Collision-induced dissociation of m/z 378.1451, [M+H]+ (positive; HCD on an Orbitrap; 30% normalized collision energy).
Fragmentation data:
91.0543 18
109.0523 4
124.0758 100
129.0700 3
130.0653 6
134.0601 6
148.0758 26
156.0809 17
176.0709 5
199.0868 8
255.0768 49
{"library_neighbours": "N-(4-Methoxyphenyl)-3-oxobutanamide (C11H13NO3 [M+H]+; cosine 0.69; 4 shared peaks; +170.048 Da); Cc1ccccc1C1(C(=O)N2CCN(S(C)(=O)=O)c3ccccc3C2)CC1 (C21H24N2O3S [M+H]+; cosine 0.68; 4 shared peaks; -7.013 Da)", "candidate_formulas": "C11H23ClF3N7S (+0.5 ppm), C21H19N3O4 (+0.7 ppm), C19H21F2N3OS (+1.3 ppm), C15H25Cl2N5O2 (-1.9 ppm); 52 CHNOPSFCl formulas within 5 ppm", "formula": "C21H19N3O4", "fragments": "255.0768 C14H11N2O3+, 199.0868 C12H11N2O+, 176.0709 C10H10NO2+, 148.0758 C9H10NO+, 134.0601 C8H8NO+, 130.0653 C9H8N+, 124.0758 C7H10NO+, 91.0543 C7H7+", "diagnostic_ions": "91.0543 = benzyl/tropylium", "rdbe": "14", "groups": "amide, lactam, benzene ring", "smiles": "CN1C(=O)C(NC(=O)c2cc(Cc3ccccc3)on2)COc2ccccc21"}
